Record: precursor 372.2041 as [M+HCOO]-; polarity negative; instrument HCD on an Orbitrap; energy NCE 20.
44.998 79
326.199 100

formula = C18H25N5O
fragments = 326.199 C18H24N5O-
smiles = O=C(NC1CCCN(c2cc(C)nn2C)C1)c1cncc(CC)c1
